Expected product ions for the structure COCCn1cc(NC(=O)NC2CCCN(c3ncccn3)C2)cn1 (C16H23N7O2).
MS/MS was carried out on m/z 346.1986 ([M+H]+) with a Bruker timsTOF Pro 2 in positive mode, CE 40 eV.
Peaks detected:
'108.057','17' [C5H6N3+] '134.072','23' [C7H8N3+] '136.052','6' [C6H6N3O+] '142.099','8' [C6H12N3O+] '162.104','100' [C9H12N3+] '168.078','6' [C7H10N3O2+] '205.110','16' [C10H13N4O+]
CCS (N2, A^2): 181.9
